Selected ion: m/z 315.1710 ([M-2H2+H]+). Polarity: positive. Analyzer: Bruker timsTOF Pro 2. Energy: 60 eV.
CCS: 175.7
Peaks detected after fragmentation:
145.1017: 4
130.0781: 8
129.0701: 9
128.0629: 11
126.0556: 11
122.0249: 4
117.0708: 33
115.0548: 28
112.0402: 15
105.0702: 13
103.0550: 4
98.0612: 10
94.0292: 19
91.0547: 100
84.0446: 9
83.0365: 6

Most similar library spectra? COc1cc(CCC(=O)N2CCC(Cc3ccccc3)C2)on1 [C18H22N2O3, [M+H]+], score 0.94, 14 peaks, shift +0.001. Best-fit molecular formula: C18H26N2O3. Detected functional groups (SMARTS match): alcohol, methoxy, urea, benzene ring, piperidine. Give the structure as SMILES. COc1ccc2c(c1)CCCC2CNC(=O)N1CCCC(O)C1.
